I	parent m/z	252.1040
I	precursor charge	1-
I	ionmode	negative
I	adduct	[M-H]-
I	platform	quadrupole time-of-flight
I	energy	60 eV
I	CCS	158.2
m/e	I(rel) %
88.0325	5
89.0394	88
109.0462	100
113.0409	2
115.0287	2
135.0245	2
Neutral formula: C13H16FNO3. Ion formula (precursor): C13H15FNO3-. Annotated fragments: 109.0462 C7H6F-, 89.0394 C7H5-. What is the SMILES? c1ccc(F)cc1CC(=O)NCC1(O)CCOC1.
